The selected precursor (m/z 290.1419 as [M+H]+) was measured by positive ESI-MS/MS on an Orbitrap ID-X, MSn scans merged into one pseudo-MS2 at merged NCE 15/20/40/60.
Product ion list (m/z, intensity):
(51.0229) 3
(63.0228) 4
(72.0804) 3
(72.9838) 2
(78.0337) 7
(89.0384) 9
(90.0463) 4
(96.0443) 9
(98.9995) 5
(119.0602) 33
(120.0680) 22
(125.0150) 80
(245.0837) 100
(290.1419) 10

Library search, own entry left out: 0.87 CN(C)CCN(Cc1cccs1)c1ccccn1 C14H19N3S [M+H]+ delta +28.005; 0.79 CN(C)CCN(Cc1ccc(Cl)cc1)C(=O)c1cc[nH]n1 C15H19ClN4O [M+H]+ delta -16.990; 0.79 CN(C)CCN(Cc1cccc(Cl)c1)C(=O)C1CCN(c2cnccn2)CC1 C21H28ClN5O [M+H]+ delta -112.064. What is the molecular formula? C16H20ClN3. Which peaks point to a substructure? 125.0150 = chlorobenzyl. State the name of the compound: Chloropyramine. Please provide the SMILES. c1ccnc(N(CCN(C)C)Cc2ccc(Cl)cc2)c1.
